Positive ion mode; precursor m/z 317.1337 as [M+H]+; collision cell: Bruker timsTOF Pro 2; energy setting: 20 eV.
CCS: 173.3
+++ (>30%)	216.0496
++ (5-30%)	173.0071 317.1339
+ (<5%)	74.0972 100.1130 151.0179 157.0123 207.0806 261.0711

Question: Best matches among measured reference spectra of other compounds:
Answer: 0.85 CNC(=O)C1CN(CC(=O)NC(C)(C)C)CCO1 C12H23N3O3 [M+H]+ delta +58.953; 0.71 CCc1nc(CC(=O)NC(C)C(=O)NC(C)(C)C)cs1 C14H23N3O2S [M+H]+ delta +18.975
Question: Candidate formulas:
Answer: C14H21FN2O3S (+2.3 ppm), C10H20F3N4O2P (-3.7 ppm), C11H25FN2O3S2 (-8.3 ppm), C14H18F2N2O4 (+9.4 ppm); 51 CHNOPSFCl formulas within 10 ppm
Question: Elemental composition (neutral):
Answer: C14H21FN2O3S
Question: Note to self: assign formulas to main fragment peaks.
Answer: 261.0711 C10H14FN2O3S+; 216.0496 C9H11FNO2S+; 173.0071 C7H6FO2S+; 157.0123 C7H6FOS+; 74.0972 C4H12N+
Question: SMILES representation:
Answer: CCC(C)NC(=O)C(C)NS(=O)(=O)c1ccc(C)cc1F
